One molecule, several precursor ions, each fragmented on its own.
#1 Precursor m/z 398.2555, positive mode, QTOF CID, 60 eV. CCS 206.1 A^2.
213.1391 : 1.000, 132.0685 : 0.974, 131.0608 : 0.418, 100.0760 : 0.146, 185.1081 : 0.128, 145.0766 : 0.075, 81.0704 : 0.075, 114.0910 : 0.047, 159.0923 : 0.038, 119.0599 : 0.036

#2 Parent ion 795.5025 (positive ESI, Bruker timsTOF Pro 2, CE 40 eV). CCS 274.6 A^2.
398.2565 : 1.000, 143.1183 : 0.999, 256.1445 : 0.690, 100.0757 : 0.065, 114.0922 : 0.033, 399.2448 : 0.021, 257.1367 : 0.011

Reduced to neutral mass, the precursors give 397.2482 from 398.2555 as [M+H]+, 397.2476 from 795.5025 as [2M+H]+.
Proposed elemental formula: C22H31N5O2
Identify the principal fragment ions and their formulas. from the [2M+H]+ precursor, 398.2565 C22H32N5O2+; 256.1445 C15H18N3O+; 143.1183 C7H15N2O+; 114.0922 C6H12NO+; 100.0757 C5H10NO+
Putative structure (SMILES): O=C(NC(c1nc2ccccc2[nH]1)C1CCCCC1)N1CC(N2CCC(O)C2)C1
What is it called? N-[(1H-1,3-benzodiazol-2-yl)(cyclohexyl)methyl]-3-[(3R)-3-hydroxypyrrolidin-1-yl]azetidine-1-carboxamide
